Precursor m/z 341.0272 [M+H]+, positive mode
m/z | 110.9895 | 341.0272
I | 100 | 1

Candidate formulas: C10H13FN2O6S2 (+0.1 ppm), C7H9ClF4N4O5 (+0.5 ppm), C15H14Cl2N2OS (-1.4 ppm), C14H2F6N4 (+4.6 ppm); 66 CHNOPSFCl formulas within 5 ppm. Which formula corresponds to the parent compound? C15H14Cl2N2OS. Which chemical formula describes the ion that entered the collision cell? C15H15Cl2N2OS+. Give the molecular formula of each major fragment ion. 110.9895 C5H3OS+. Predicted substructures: amide, aniline nitrogen, benzene ring, piperazine, thiophene, aryl chloride. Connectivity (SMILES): c1cc(N2CCN(C(=O)c3cccs3)CC2)cc(Cl)c1Cl. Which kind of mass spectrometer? Orbitrap ID-X. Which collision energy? NCE 30.
